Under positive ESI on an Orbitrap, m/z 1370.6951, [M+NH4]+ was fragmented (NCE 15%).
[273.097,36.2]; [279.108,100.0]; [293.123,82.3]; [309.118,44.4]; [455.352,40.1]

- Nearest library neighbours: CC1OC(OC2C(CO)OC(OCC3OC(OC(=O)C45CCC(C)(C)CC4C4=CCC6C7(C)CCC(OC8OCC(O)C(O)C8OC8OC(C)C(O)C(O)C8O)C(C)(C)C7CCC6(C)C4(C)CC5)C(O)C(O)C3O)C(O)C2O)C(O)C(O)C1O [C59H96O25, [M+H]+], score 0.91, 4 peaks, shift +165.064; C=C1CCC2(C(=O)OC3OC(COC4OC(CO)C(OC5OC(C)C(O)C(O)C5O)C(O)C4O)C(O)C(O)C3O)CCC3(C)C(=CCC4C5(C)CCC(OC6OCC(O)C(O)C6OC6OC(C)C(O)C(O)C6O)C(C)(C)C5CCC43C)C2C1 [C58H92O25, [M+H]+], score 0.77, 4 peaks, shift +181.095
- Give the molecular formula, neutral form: C64H104O30
- What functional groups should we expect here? ester; alcohol; glycoside
- Deduced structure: CC1OC(OC2C(OC3CCC4(C)C(CCC5(C)C4CC=C4C6CC(C)(C)CCC6(C(=O)OC6OCC(O)C(O)C6OC6OC(C)C(OC7OC(CO)C(O)C(O)C7O)C(O)C6O)C(O)CC45C)C3(C)C)OC(CO)C(OC3OCC(O)C(O)C3O)C2O)C(O)C(O)C1O
- Name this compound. Helianthoside 2
